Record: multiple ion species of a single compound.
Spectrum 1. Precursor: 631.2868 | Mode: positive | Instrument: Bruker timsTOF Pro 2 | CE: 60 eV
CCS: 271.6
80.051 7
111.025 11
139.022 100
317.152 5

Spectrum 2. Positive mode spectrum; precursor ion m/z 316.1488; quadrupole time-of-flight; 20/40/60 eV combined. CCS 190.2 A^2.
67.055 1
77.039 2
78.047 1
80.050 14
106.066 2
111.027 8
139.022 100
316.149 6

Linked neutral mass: 315.1398 from 631.2868 as [2M+H]+; 315.1415 from 316.1488 as [M+H]+
Question: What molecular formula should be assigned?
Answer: C17H21N3OS
Question: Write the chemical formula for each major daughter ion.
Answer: from the [M+H]+ precursor, 139.022 C7H7OS+; 111.027 C6H7S+; 80.050 C5H6N+
Question: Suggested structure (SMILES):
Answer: Cc1cc(C(=O)N2CCN(Cc3ccncc3)CC2)c(C)s1
